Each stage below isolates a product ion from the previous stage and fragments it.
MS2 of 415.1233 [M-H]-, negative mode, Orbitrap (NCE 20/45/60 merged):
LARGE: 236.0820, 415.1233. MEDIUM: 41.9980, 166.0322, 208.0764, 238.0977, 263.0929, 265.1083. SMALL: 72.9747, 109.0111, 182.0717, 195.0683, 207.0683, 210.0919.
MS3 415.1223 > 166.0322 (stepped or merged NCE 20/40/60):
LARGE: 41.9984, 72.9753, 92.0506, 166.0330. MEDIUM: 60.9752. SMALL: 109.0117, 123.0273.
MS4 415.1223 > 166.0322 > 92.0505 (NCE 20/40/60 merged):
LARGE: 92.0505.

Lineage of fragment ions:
C23H19N4O2S- -(C15H11N3O)-> C8H8NOS-
Formula: C23H20N4O2S
Best-matching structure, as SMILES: O=C(CSc1ccccc1)N1CCc2nc3cc(-c4ccccc4)[nH]n3c(=O)c2C1
Chemical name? 2-phenyl-7-[2-(phenylsulfanyl)acetyl]-5,6,7,8-tetrahydropyrazolo[1,5-a]pyrido[4,3-d]pyrimidin-9(1H)-one
